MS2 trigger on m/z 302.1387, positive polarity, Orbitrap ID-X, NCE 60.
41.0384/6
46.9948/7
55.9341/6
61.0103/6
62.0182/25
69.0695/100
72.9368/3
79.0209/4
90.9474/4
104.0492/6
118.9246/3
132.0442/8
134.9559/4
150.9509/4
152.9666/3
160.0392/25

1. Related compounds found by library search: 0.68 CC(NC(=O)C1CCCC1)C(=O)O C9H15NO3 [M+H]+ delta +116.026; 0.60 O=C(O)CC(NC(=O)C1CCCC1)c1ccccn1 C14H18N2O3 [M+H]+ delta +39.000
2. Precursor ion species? [M+H]+
3. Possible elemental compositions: C17H19NO4 (+0.1 ppm), C9H21ClFN5O3 (-0.9 ppm), C12H20ClN5O2 (+2.9 ppm), C14H20FNO5 (-3.7 ppm); 16 CHNOPSFCl formulas within 5 ppm
4. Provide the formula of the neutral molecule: C17H19NO4
